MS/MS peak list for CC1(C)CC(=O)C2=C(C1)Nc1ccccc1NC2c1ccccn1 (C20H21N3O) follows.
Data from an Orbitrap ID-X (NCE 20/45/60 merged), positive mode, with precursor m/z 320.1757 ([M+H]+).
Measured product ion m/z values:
320.1757:100 80.0492:32 241.1336:27 185.0708:12 83.0489:5 133.0758:3 302.1654:3 188.1069:3
